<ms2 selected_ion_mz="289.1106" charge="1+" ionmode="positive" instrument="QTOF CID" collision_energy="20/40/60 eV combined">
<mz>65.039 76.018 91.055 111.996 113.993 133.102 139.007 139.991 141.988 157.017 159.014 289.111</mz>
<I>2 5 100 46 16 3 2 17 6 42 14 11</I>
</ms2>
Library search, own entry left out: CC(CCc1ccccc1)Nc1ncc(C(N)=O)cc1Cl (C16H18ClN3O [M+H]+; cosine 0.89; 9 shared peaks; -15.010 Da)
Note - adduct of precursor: [M+H]+
Possible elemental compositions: C16H17ClN2O (+1.3 ppm), C10H19ClF2N2O3 (-6.6 ppm), C9H20O10 (-8.1 ppm), C13H17FO6 (+8.4 ppm), C9H22ClN2O4P (+9.6 ppm); 40 CHNOPSFCl formulas within 10 ppm
What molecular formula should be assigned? C16H17ClN2O
Ring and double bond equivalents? 9
Top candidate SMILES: c1(C(=O)NC(C)CCc2ccccc2)cc(Cl)ccn1
